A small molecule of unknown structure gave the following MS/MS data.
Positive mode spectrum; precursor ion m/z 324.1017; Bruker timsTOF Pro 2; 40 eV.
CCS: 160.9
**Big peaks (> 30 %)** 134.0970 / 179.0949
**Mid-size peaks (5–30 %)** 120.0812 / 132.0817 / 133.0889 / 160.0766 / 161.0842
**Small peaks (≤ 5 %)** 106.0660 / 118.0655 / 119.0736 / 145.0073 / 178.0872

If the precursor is [M+H]+, then M = 324.1017 - 1.0073 = 323.0944 Da.
A 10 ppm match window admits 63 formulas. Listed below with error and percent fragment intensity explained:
C22H13NO2 -0.6 ppm, 100%
C14H17N3O4S +1.4 ppm, 100%
C17H14ClN5 +2.0 ppm, 100%
Fragment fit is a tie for C14H17N3O4S and C22H13NO2. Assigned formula C14H17N3O4S (+1.4 ppm, RDBE 8).
Explained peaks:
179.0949 C10H13NO2+, loss of C4H5N2O2S
161.0842 C10H11NO+, loss of C4H7N2O3S
160.0766 C10H10NO+, loss of C4H8N2O3S
134.0970 C9H12N+, loss of C5H6N2O4S
133.0889 C9H11N+, loss of C5H7N2O4S
132.0817 C9H10N+, loss of C5H8N2O4S
120.0812 C8H10N+, loss of C6H8N2O4S
Each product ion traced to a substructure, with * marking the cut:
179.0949 *N(C)c1cccc(CCC(=O)O)c1
161.0842 *C(=O)CCc1cccc(N(*)C)c1
160.0766 *C(=O)CCc1cccc(N(*)C)c1
134.0970 *CCc1cccc(N(*)C)c1
The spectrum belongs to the C14H17N3O4S compound CN(c1cccc(CCC(=O)O)c1)S(=O)(=O)c1ccn(C)n1.
